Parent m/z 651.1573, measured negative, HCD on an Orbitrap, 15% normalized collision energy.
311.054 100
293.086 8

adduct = [M+HCOO]-
neutral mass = 606.1585
formula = C28H30O15
class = Isoflavonoids / Isoflavonoid O-glycosides
smiles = COc1cc2c(=O)c(-c3ccc4c(c3)OCO4)coc2cc1OC1OC(COC2OCC(O)(CO)C2O)C(O)C(O)C1O
